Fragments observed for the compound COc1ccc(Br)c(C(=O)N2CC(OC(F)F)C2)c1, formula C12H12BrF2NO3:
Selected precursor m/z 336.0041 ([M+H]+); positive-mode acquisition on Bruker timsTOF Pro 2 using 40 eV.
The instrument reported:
S [over 30%] at m/z 184.9604	212.9553.
M [5 to 30%] at m/z 78.0472 [C3H7FO+]	135.0451	148.0396 [C8H6NO2+]	154.9498	163.0639	169.9371.
W [up to 5%] at m/z 77.0396 [C3H6FO+]	156.9655	211.9717	336.0054 [C12H13BrF2NO3+].
Ion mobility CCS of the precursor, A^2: 161.3
